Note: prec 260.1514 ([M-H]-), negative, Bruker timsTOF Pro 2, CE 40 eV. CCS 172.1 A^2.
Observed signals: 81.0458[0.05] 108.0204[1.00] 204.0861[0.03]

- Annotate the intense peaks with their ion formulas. 108.0204 C4H2N3O-; 81.0458 C4H5N2-
- State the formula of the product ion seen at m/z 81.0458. C4H5N2-
- Which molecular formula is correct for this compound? C13H19N5O
- Proposed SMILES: Cc1cnn(CC(=O)Nc2cnn(C(C)(C)C)c2)c1
